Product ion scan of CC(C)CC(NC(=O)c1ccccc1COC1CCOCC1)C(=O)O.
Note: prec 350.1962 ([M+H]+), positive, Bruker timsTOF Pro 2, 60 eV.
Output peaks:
77.0395, 7
79.0552, 9
86.0974, 3
89.0390, 3
91.0548, 43
107.0498, 3
115.0550, 5
116.0501, 26
118.0656, 8
119.0500, 19
128.0492, 4
132.0454, 9
133.0659, 7
134.0608, 16
135.0446, 42
146.0607, 100
160.0765, 15
